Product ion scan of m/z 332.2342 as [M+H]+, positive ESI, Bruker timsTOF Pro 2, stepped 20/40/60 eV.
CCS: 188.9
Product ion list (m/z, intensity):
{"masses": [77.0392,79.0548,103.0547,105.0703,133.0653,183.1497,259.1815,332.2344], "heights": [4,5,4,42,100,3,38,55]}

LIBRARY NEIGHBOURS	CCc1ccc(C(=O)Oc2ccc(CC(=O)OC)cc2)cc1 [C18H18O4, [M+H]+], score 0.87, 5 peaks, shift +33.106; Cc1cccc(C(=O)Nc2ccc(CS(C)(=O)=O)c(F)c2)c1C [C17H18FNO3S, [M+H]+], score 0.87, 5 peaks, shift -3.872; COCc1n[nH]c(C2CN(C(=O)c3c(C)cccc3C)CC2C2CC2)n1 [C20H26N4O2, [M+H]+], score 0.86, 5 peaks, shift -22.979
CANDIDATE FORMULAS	C12H29N9S (+0.8 ppm), C19H29N3O2 (+2.9 ppm), C9H27F2N9O2 (+4.1 ppm); 13 CHNOPSFCl formulas within 10 ppm
FORMULA	C19H29N3O2
GROUPS	amide; tertiary amine; benzene ring; piperidine
SMILES	c1ccc(C)c(C(=O)NCC2CCN(CC(=O)N(C)C)CC2)c1C
